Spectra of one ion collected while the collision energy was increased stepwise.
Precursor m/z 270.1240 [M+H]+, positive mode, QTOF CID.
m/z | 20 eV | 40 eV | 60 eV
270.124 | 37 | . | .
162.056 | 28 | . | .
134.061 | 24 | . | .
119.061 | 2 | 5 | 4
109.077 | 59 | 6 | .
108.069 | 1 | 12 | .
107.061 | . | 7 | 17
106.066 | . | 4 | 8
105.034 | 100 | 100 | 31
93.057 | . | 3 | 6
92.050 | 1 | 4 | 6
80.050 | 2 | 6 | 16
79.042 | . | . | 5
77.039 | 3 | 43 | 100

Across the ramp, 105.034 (C7H5O+) is the base peak at the low end and 77.039 (C6H5+) at the high end.
Based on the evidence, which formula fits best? C15H15N3O2
Structure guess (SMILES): O=C(CNC(=O)c1ccccc1)NCc1ccncc1
